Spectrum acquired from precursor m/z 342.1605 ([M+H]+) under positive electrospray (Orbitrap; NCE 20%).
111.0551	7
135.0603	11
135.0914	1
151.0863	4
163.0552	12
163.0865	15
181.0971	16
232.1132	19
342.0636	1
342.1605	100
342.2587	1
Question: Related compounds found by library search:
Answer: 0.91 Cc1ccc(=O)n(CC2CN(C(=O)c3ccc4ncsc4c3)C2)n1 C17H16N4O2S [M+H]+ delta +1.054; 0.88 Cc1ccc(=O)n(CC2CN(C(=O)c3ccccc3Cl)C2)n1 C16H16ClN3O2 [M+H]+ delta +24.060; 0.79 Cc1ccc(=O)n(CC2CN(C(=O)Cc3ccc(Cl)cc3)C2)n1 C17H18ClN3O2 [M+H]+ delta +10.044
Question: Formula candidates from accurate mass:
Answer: C11H21F6N3O2 (-1.7 ppm), C19H20FN3O2 (-2.1 ppm), C15H29Cl2NO3 (+2.3 ppm), C11H22ClF2N7O (-3.0 ppm); 24 CHNOPSFCl formulas within 5 ppm
Question: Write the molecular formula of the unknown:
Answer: C19H20FN3O2
Question: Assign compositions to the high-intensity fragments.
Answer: 232.1132 C14H15FNO+, 163.0865 C9H11N2O+, 163.0552 C10H8FO+, 151.0863 C8H11N2O+, 135.0603 C9H8F+, 111.0551 C5H7N2O+
Question: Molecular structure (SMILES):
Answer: c1(F)ccc(C2(C(=O)N3CC(Cn4nc(C)ccc4=O)C3)CC2)cc1
